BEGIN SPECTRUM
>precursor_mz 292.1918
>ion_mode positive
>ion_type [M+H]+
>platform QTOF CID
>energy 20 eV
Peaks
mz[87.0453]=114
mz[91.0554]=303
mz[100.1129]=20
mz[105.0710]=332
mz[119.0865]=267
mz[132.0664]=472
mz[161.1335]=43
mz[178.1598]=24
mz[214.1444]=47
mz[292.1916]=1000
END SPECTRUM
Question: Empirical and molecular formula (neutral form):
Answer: C17H25NO3
Question: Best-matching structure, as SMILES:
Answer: c1(C(CC)(CC)CNC(=O)C2COCCO2)ccccc1
